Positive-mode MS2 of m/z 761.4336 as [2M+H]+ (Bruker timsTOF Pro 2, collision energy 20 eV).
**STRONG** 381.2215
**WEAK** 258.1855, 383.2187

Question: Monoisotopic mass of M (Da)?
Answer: 380.2134
Question: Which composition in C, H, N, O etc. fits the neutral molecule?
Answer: C20H32N2O3S
Question: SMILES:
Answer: CC(C)NS(=O)(=O)Cc1ccccc1CNC(=O)CCC1CCCCC1
